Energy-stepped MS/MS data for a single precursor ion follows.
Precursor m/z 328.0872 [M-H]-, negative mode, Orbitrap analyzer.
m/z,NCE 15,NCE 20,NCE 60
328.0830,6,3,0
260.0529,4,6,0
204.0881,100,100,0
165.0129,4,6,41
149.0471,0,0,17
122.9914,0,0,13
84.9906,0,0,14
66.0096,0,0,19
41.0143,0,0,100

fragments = 149.0471 C6H5N4O-; 122.9914 C6H3OS-
formula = C15H15N5O2S
smiles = Cc1cc(OC2CN(C(=O)Cc3ccsc3)C2)n2ncnc2n1
